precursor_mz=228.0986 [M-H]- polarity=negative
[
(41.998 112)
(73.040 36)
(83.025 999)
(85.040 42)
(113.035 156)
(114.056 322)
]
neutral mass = 229.1063
formula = C9H15N3O4
smiles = NCC(=O)NCC(=O)N1CCCC1C(=O)O
name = H-Gly-Gly-Pro-OH
instrument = Orbitrap ID-X
collision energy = NCE 60
